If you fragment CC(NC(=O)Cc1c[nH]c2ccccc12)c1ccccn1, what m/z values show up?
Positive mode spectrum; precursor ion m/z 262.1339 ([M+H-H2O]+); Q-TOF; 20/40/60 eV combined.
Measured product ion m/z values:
77.039 0.07
78.034 0.18
106.065 1.00
145.074 0.06
219.089 0.05
262.133 0.29
